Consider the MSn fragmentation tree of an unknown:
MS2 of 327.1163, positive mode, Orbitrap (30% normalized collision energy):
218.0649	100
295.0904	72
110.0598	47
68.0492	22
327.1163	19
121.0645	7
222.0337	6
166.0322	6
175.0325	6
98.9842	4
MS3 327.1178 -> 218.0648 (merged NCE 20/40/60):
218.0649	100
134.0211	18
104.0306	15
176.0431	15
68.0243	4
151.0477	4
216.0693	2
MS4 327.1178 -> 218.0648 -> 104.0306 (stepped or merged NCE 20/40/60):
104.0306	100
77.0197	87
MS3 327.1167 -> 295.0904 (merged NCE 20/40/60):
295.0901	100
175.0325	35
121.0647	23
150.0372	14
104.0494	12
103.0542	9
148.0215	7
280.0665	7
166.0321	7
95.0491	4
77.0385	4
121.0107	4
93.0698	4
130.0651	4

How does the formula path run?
C13H14F3N6O+ -(C6H7NO)-> C7H7F3N5+
C13H14F3N6O+ -(CH4O)-> C12H10F3N6+
Adduct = [M+H]+
Formula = C13H13F3N6O
Smiles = Cc1noc(C)c1CN(C)c1cc(C(F)(F)F)nc2ncnn12
